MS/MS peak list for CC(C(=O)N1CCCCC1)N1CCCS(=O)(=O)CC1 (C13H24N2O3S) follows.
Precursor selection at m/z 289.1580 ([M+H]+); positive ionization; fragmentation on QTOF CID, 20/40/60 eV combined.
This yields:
peakList = [(70.065,2,"C4H8N+"),(96.081,10,"C6H10N+"),(107.016,3,"C3H7O2S+"),(176.074,100,"C7H14NO2S+"),(178.071,6),(289.158,14,"C13H25N2O3S+")]
Collision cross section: 165.6
